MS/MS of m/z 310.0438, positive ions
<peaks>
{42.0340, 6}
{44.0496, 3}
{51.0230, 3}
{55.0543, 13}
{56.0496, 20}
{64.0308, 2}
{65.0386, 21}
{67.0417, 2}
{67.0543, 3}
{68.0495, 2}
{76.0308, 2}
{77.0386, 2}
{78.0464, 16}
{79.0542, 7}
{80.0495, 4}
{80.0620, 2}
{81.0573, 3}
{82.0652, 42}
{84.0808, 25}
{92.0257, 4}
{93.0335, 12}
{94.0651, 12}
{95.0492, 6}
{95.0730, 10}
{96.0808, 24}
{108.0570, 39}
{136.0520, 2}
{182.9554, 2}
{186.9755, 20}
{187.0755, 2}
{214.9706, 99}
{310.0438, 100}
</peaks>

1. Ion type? [M+H]+
2. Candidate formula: C14H16BrNO2
3. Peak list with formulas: 84.0808 C5H10N+, 82.0652 C5H8N+, 65.0386 C5H5+, 56.0496 C3H6N+, 55.0543 C4H7+, 42.0340 C2H4N+
4. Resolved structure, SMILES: c1c(C2CCNCC2)oc2c(Br)cc(OC)cc12
5. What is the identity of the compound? Brofaromine
6. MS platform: Orbitrap ID-X, MSn scans merged into one pseudo-MS2
7. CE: merged NCE 20/40/45/60
